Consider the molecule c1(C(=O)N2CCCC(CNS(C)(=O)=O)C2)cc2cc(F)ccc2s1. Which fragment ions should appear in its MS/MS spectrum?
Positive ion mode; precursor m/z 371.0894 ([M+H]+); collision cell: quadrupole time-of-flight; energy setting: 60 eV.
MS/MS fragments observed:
# +++ (above 30% of base peak)
107.030 / 151.002 [C8H4FS+] / 178.997 [C9H4FOS+]
# ++ (5-30%)
180.993
# + (below 5%)
152.997
CCS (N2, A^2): 182.6
